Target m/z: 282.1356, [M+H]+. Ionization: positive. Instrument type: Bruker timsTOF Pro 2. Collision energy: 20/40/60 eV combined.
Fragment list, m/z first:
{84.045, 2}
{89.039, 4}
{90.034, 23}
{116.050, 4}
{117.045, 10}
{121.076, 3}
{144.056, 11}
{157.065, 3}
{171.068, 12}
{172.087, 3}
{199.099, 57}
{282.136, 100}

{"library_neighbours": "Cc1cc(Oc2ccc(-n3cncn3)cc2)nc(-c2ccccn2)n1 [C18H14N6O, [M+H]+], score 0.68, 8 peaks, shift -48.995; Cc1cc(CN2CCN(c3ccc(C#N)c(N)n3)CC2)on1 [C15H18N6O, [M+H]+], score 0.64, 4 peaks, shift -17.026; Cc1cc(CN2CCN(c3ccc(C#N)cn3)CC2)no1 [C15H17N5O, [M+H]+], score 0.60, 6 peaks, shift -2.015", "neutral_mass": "281.1277", "candidate_formulas": "C7H17ClFN9 (+1.3 ppm), C15H15N5O (+2.4 ppm), C7H16F5N5O (+2.9 ppm), C11H20FNO6 (+3.1 ppm); 17 CHNOPSFCl formulas within 10 ppm", "formula": "C15H15N5O", "fragments": "144.056 C8H6N3+, 117.045 C7H5N2+, 90.034 C6H4N+", "name": "2-ethyl-4-methyl-6-[4-(1H-1,2,4-triazol-1-yl)phenoxy]pyrimidine", "smiles": "CCc1nc(C)cc(Oc2ccc(-n3cncn3)cc2)n1"}
